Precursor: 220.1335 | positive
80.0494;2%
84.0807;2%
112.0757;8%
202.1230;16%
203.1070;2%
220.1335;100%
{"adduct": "[M+H]+", "candidate_formulas": "C13H17NO2 (+1.3 ppm), C6H17N7S (-1.8 ppm), C10H18FNO3 (-3.9 ppm)", "formula": "C13H17NO2", "neutral_losses": "H2O (water) to 202.1230", "diagnostic_ions": "84.0807 = tetrahydropyridinium (piperidine type)", "groups": "ketone, methoxy, secondary amine, benzene ring, piperidine", "name": "(4-methoxyphenyl)(piperidin-4-yl)methanone", "smiles": "COc1ccc(C(=O)C2CCNCC2)cc1", "instrument": "Orbitrap ID-X", "collision_energy": "NCE 20"}
